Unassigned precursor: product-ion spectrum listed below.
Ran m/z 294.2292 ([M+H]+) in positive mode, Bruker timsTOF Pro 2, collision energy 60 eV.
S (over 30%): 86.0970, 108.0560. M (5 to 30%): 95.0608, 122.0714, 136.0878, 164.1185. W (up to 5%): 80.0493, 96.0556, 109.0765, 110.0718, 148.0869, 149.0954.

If [M+H]+ is correct, the neutral compound is 294.2292 - 1.0073 = 293.2219 Da.
There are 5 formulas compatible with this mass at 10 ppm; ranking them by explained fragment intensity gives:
C15H27N5O +1.2 ppm, 100%
C12H28FN5O2 -2.7 ppm, 48%
C13H32N3O2P -4.4 ppm, 48%
C14H32ClN3O -5.0 ppm, 44%
C14H31NO5 +5.8 ppm, 44%
Taking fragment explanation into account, C15H27N5O ranks highest (+1.2 ppm; RDBE 5).
Taking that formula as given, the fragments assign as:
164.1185 C9H14N3+, loss of C6H14N2O
136.0878 C7H10N3+, loss of C8H18N2O
122.0714 C6H8N3+, loss of C9H20N2O
110.0718 C5H8N3+, loss of C10H20N2O
108.0560 C5H6N3+, loss of C10H22N2O
95.0608 C5H7N2+, loss of C10H21N3O
86.0970 C5H12N+, loss of C10H16N4O
Fragment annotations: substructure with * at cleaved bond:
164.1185 *C1CCCN(c2cnn(C)c2)C1
95.0608 *NC1CCCN(*)C1
86.0970 *CN(CC)CC
Structure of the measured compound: 2-(diethylamino)-N-[1-(1-methyl-1H-pyrazol-4-yl)piperidin-3-yl]acetamide, C15H27N5O, CCN(CC)CC(=O)NC1CCCN(c2cnn(C)c2)C1.
